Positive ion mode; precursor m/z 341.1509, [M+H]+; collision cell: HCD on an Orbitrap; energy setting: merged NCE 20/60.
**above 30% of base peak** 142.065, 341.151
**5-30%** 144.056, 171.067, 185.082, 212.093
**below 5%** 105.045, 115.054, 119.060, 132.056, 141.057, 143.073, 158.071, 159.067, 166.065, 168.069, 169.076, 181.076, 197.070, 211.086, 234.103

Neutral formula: C20H16N6
In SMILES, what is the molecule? Cn1cc(-c2ccc3ncc(Cc4ccc5ncccc5c4)n3n2)cn1
Structure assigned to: NVP-BVU972
